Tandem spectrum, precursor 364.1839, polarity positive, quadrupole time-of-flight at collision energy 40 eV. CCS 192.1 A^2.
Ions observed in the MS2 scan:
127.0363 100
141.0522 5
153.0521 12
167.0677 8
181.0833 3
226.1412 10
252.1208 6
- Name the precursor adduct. [M+H]+
- What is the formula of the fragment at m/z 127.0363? C7H5F2+
- The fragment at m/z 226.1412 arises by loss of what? C6H6N2O2
- Deduce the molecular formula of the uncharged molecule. C19H23F2N3O2
- Structural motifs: urea; benzene ring; piperidine; aryl fluoride
- Structure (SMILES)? Cc1cc(CNC(=O)N2CCC(CCc3ccc(F)cc3F)CC2)no1
